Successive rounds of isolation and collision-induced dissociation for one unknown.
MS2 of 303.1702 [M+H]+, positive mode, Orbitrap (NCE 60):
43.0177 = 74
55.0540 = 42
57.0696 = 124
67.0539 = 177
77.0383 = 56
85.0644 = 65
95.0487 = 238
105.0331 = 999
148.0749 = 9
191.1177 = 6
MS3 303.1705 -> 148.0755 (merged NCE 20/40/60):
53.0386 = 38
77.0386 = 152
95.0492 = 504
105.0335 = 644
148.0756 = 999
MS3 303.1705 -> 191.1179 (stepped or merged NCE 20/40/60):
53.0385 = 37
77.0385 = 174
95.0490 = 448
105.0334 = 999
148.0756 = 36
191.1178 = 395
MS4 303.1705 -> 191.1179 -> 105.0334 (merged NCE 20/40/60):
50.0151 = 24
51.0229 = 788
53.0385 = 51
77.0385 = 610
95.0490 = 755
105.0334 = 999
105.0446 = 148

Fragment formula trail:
C17H23N2O3+ -(C8H13NO2)-> C9H10NO+
C17H23N2O3+ -(C6H8O2)-> C11H15N2O+ -(C4H10N2)-> C7H5O+
FORMULA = C17H22N2O3
SMILES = O=C(c1ccccc1)N1CCN(C(=O)C2CCOCC2)CC1
